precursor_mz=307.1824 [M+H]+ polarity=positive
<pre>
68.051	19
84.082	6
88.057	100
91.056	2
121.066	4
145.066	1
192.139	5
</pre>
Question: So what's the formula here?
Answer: C17H23FN2O2
Question: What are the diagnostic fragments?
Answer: 84.082 = tetrahydropyridinium (piperidine type)
Question: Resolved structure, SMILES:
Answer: COc1cccc(C2CCN(C(=O)C3CC(F)CN3)CC2)c1
Question: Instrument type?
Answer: Bruker timsTOF Pro 2
Question: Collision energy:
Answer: 60 eV
Question: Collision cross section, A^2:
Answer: 167.6
